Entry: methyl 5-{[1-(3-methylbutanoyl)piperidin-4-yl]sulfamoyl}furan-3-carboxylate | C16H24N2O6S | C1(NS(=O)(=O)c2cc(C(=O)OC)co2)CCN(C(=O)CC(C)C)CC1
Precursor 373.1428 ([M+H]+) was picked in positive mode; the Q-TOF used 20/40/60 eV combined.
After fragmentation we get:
373.1436 61 C16H25N2O6S+
291.0843 7
289.0859 100 C11H17N2O5S+
168.1386 4 C10H18NO+
85.0650 9 C5H9O+
84.0810 58 C5H10N+
82.0653 2 C5H8N+
